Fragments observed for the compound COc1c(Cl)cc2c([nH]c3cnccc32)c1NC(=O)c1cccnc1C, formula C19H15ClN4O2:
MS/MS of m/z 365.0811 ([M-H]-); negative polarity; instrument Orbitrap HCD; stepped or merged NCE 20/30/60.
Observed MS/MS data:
large	314.0796 [C18H10N4O2-] / 350.0556 [C18H11ClN4O2-] / 365.0793 [C19H14ClN4O2-]
medium	194.0353 [C11H4N3O-] / 208.0509 [C12H6N3O-] / 230.0119 [C11H5ClN3O-] / 258.0064 [C12H5ClN3O2-] / 270.0662
